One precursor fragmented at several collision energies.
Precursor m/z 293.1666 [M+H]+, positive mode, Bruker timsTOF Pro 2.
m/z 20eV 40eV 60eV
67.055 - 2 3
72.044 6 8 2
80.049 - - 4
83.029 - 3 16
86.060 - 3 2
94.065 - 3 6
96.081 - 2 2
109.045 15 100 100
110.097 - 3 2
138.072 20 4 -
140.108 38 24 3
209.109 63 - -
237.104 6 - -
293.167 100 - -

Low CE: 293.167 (C16H22FN2O2+) most intense. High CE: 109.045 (C7H6F+) most intense.
What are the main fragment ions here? 209.109 C11H14FN2O+, 140.108 C8H14NO+, 138.072 C8H9FN+, 109.045 C7H6F+
What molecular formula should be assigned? C16H21FN2O2
SMILES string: N1(CC(=O)NCc2ccccc2F)CCOC(C2CC2)C1
